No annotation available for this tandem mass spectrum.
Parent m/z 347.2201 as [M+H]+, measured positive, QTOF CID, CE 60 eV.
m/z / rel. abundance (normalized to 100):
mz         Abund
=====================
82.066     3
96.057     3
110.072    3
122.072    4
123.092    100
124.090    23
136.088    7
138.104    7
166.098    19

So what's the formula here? C17H26N6O2
SMILES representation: Cc1n[nH]c(C2CCOC2CN(C)C(=O)Cc2c(C)nn(C)c2C)n1
